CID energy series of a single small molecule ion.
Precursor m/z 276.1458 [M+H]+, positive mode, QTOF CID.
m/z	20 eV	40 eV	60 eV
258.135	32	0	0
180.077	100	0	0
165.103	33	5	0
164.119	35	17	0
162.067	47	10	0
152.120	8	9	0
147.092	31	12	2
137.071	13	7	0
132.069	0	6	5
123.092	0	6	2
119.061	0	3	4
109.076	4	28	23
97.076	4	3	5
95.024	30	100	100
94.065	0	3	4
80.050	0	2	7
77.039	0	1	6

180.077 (C8H10N3O2+) is most intense at low collision energy but is overtaken by 95.024 (C4H3N2O+) at high collision energy.
1. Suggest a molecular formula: C13H17N5O2
2. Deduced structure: Cc1nn(C)cc1C1OCCC1NC(=O)c1cc[nH]n1
